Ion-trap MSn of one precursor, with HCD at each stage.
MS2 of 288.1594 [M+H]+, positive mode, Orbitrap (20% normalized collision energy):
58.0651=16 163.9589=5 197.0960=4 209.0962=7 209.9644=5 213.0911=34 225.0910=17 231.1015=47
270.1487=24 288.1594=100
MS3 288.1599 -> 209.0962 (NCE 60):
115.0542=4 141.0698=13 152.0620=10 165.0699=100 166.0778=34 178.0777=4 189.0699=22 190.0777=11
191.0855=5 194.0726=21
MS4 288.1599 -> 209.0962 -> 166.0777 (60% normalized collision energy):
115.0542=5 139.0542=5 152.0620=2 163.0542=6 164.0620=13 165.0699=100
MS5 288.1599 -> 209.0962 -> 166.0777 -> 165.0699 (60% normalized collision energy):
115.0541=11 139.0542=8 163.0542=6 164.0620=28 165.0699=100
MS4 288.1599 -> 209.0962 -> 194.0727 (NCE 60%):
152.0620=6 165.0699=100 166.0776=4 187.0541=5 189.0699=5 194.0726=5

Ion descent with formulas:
C17H22NO3+ -(C2H9NO2)-> C15H13O+ -(C2H3O)-> C13H10+ -(H)-> C13H9+
C17H22NO3+ -(C2H9NO2)-> C15H13O+ -(CH3)-> C14H10O+
FORMULA	C17H21NO3
NP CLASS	Alkaloids > Tyrosine alkaloids
SMILES	COc1ccc2c3c1OC1CC(O)C=CC31CCN(C)C2
NAME	galanthamine
MAIN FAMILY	Amaryllidaceae
